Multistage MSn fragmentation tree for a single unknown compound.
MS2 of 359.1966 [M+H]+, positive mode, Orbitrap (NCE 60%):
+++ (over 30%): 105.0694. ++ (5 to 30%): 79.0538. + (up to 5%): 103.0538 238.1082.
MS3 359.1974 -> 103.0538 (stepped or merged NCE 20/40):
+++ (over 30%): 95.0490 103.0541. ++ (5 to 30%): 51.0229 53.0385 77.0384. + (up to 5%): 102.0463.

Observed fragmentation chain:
C21H23N6+ -(C13H16N6)-> C8H7+
{"formula": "C21H22N6", "smiles": "Cc1ccc(Nc2nc(NCc3ccc(C)cc3)nc3c2cnn3C)cc1", "name": "1-methyl-N~6~-(4-methylbenzyl)-N~4~-(4-methylphenyl)-1H-pyrazolo(3,4-d)pyrimidine-4,6-diamine"}
